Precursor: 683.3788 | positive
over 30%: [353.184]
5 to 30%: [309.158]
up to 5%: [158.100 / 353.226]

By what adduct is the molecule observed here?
[2M+Na]+
Neutral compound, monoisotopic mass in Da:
330.1943
Empirical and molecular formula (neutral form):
C19H26N2O3
Report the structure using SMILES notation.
C1(C(=O)NC2CC(O)C2)CCCN(C(=O)c2cc(C)cc(C)c2)C1
Instrument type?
Bruker timsTOF Pro 2
Collision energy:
60 eV
CCS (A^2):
262.2
